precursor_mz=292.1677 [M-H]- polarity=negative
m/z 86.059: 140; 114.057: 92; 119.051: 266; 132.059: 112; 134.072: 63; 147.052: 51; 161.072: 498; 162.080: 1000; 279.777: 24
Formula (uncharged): C15H23N3O3. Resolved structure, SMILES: Cc1nn(C)c(C)c1CC(C)C(=O)N(CC(=O)O)C1CC1. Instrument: Bruker timsTOF Pro 2. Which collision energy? 60 eV. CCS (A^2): 180.4.
